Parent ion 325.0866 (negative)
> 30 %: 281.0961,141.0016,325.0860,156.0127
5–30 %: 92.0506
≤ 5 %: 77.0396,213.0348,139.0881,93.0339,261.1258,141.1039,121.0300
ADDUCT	[M-H]-
CANDIDATE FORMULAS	C14H18N2O5S (+0.7 ppm), C22H14O3 (-1.3 ppm), C10H11F5N6O (+7.4 ppm); 79 CHNOPSFCl formulas within 10 ppm
FORMULA	C14H18N2O5S
NEUTRAL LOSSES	CO2 (carbon dioxide) to 281.0961
SMILES	CCC1CC1NC(=O)CNS(=O)(=O)c1ccc(C(=O)O)cc1
INSTRUMENT	Bruker timsTOF Pro 2
COLLISION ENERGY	20/40/60 eV combined
CCS	174.4
